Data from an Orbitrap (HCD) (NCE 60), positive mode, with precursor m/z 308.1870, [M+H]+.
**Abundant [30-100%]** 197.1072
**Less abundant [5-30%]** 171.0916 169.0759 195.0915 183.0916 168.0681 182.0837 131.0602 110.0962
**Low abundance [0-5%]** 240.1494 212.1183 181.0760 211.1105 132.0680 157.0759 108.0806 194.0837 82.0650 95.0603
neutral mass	307.1797
formula	C18H21N5
smiles	c1cnc2nc(C3CCN(CCn4cccn4)CC3)ccc2c1
